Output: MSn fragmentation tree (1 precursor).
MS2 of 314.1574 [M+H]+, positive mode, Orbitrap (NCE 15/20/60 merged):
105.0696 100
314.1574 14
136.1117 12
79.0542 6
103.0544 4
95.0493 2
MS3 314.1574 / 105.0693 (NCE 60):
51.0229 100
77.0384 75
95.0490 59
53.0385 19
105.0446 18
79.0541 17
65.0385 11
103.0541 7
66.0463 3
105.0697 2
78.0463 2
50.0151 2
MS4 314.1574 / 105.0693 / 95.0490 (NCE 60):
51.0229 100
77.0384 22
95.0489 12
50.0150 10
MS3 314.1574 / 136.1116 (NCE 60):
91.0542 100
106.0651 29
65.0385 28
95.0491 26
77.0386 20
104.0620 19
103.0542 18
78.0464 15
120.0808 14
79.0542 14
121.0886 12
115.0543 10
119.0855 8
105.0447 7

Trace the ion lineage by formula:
C19H24NOS+, minus C11H15NOS gives C8H9+
C19H24NOS+, minus C10H10OS gives C9H14N+
Formula	C19H23NOS
Smiles	Cc1cc(C)c(NC(=O)CSCc2ccccc2C)c(C)c1
